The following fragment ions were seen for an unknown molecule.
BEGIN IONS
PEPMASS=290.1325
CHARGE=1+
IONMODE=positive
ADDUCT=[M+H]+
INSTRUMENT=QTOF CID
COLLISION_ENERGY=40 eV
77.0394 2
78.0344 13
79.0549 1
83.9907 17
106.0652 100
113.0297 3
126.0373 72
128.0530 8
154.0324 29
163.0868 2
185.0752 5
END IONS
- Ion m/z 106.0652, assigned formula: C7H8N+
- Assign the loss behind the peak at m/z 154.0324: C8H12N2
- what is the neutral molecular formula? C15H19N3OS
- Structure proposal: CC(C)c1ncc(C(=O)N(C)C(C)c2ccccn2)s1
